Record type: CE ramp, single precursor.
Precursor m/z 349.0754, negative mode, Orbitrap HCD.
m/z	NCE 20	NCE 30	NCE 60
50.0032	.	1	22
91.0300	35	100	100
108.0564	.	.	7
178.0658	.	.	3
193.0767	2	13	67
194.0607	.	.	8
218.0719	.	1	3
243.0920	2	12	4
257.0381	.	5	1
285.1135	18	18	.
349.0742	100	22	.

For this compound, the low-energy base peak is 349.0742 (C18H13N4O2S-) and the high-energy base peak is 91.0300 (C5H3N2-).
What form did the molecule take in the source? [M-H]-. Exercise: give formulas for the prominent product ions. 91.0300 C5H3N2-. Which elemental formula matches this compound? C18H14N4O2S. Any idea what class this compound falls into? Benzene and substituted derivatives / Biphenyls and derivatives. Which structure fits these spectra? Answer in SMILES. N#Cc1ccc(-c2ccc(S(=O)(=O)Nc3cccc(N)n3)cc2)cc1.
